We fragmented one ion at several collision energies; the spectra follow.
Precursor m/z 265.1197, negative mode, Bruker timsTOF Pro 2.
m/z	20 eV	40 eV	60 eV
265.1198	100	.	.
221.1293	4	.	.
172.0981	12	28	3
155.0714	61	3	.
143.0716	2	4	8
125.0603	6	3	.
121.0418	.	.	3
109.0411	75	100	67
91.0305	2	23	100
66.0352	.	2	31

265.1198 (C13H17N2O4-) rules the low-energy spectrum, and 91.0305 (C5H3N2-) rules the high-energy one.
Q: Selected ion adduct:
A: [M-H]-
Q: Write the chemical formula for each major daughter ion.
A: 172.0981 C8H14NO3-, 155.0714 C8H11O3-, 109.0411 C5H5N2O-, 91.0305 C5H3N2-, 66.0352 C4H4N-
Q: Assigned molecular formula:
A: C13H18N2O4
Q: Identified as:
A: 2-(oxan-4-yl)-3-[(1H-pyrrol-2-yl)formamido]propanoic acid
Q: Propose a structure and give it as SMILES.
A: O=C(NCC(C(=O)O)C1CCOCC1)c1ccc[nH]1
